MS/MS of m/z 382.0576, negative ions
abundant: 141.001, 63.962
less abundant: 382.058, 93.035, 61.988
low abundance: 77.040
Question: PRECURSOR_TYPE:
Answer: [M-H]-
Question: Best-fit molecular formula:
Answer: C17H18FNO4S2
Question: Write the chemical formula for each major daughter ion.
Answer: 141.001 C6H5O2S-; 77.040 C6H5-; 63.962 O2S-
Question: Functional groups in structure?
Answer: sulfone; sulfonamide; benzene ring; pyrrolidine; aryl fluoride
Question: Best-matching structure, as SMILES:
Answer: c1cc(F)cc(CS(=O)(=O)N2CCC(S(=O)(=O)c3ccccc3)C2)c1
Question: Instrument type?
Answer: Orbitrap ID-X, MSn scans merged into one pseudo-MS2
Question: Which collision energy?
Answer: NCE 20/30/40/60 merged
